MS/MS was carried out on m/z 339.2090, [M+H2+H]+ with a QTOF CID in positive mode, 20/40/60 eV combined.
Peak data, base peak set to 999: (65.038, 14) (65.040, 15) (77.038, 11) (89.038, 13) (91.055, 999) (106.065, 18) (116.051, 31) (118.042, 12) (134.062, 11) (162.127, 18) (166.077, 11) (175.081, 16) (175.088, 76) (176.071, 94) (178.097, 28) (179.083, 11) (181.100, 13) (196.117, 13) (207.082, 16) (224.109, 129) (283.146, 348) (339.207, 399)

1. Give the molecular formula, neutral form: C18H28N2O2S
2. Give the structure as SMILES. C1C(O)CC1CN(C)C(=O)NCC1(c2cccs2)CCCCC1
